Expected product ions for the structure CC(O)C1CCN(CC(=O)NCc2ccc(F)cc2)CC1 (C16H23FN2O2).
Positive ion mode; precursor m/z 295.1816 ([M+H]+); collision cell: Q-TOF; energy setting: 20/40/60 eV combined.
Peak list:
81.070  7
96.081  5
97.065  12
109.045  25
124.113  32
140.108  6
142.123  100
295.183  98
CCS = 176.3
